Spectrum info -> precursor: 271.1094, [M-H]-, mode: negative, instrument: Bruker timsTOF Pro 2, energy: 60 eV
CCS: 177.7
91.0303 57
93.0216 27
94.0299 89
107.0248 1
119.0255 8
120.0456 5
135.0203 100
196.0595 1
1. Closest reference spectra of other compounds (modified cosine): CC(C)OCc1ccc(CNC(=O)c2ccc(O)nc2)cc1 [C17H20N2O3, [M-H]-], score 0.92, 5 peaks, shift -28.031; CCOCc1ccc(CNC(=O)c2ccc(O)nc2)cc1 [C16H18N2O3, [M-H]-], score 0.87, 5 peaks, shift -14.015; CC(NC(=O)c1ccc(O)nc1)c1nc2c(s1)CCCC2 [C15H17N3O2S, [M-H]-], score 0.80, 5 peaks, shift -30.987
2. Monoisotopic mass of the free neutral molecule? 272.1161
3. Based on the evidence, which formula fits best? C15H16N2O3
4. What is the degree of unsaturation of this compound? 9
5. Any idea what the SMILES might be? CCOc1ccc(CNC(=O)c2ccc(O)nc2)cc1
